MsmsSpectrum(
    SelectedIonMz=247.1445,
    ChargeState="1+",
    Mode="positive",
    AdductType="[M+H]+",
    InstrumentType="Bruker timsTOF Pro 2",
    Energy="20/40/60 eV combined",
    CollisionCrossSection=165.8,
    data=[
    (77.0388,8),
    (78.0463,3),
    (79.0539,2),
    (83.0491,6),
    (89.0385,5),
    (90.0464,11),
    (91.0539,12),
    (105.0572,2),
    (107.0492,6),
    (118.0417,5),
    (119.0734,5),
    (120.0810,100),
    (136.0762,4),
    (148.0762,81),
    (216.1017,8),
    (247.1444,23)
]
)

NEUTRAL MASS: 246.1368
CANDIDATE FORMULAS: C7H18N8S (-1.2 ppm), C14H18N2O2 (+1.6 ppm), C9H19ClN6 (+5.1 ppm), C7H15FN8O (+7.9 ppm); 8 CHNOPSFCl formulas within 10 ppm
FORMULA: C14H18N2O2
FRAGMENTS: 148.0762 C9H10NO+, 120.0810 C8H10N+, 91.0539 C7H7+
SMILES: CNC(=O)c1ccc(CNC(=O)C2CC2C)cc1
